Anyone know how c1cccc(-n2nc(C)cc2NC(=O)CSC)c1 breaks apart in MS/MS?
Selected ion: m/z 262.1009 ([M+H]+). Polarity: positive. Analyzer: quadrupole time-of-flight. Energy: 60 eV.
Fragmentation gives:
over 30%:
77.039 92.050 106.066
5 to 30%:
79.055 89.039 93.058 103.055 104.050 116.050 117.057 130.066 131.063 132.068 133.076 134.072 145.077
CCS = 158.0
